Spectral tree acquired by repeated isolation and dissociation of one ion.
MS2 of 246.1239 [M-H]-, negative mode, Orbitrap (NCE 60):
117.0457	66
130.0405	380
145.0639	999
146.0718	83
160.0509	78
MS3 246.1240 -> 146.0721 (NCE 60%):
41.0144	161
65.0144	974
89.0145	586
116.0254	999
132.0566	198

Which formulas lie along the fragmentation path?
C13H16N3O2- -(C5H8O2)-> C8H8N3-
1. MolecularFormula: C13H17N3O2
2. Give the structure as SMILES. Cc1cc(C(=O)O)c2c(C)nn(C(C)(C)C)c2n1
